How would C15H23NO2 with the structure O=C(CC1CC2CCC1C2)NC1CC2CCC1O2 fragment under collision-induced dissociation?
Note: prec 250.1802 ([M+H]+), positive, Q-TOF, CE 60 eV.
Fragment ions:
         m/e       height   Annotation
      67.054         1.00        C5H7+
      77.039         0.58        C6H5+
      79.055         0.73        C6H7+
      81.070         0.23        C6H9+
      95.086         0.75       C7H11+
      96.081         0.24      C6H10N+
      97.065         0.14       C6H9O+
     109.102         0.29       C8H13+
Collision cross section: 161.3
